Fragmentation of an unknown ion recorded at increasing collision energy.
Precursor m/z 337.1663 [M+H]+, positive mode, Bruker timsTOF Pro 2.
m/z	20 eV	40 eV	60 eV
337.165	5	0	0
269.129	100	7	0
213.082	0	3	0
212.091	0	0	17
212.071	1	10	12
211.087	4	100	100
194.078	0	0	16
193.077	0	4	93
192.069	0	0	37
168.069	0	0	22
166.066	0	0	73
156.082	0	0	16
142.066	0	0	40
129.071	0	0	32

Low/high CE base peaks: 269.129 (C16H17N2O2+) / 211.087 (C13H11N2O+).
Q: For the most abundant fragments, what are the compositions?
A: 269.129 C16H17N2O2+; 212.071 C13H10NO2+; 211.087 C13H11N2O+; 193.077 C13H9N2+; 192.069 C13H8N2+; 168.069 C11H8N2+; 166.066 C12H8N+; 156.082 C11H10N+
Q: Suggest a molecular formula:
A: C19H20N4O2
Q: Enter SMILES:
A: Cc1cccc(-c2ccc(C(=O)NC(C)Cn3ccnc3)c(=O)[nH]2)c1
